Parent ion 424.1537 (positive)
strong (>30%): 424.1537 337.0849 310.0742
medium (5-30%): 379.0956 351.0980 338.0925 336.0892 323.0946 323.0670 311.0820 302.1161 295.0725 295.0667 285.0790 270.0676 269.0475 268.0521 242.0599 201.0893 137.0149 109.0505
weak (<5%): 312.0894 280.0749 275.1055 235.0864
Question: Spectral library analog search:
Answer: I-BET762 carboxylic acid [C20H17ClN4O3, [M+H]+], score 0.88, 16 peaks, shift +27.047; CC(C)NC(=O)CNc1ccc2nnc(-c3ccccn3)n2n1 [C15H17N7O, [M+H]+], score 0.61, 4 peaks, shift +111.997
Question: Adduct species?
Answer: [M+H]+
Question: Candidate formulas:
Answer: C22H22ClN5O2 (+0.5 ppm), C18H30ClNO6S (-4.3 ppm), C18H28F2NO4PS (+4.6 ppm); 88 CHNOPSFCl formulas within 5 ppm
Question: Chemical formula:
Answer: C22H22ClN5O2
Question: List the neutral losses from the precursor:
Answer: C2H7N (dimethylamine or ethylamine) to 379.0956
Question: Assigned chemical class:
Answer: Benzodiazepines / 1,4-benzodiazepines
Question: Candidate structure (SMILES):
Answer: CCNC(=O)CC1N=C(c2ccc(Cl)cc2)c2cc(OC)ccc2-n2c(C)nnc21
Question: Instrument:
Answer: Orbitrap ID-X
Question: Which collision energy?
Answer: stepped or merged NCE 20/45/60
